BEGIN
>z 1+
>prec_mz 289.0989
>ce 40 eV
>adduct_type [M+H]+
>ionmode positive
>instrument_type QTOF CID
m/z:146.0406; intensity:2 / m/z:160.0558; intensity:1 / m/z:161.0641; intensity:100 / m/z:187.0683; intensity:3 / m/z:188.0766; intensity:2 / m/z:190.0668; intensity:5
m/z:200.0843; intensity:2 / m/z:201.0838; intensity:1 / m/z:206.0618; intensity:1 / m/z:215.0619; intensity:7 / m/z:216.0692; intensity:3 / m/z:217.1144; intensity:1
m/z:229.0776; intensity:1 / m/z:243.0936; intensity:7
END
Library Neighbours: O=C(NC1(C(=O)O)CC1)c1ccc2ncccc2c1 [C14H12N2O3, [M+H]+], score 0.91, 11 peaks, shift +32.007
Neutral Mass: 288.0910
Candidate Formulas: C15H13FN2O3 (+2.1 ppm), C10H17ClN6S (-2.7 ppm), C12H17ClF4O (+4.2 ppm); 47 CHNOPSFCl formulas within 10 ppm
Formula: C15H13FN2O3
Smiles: C(=O)(O)C1(NC(=O)c2cc(C)nc3cc(F)ccc23)CC1
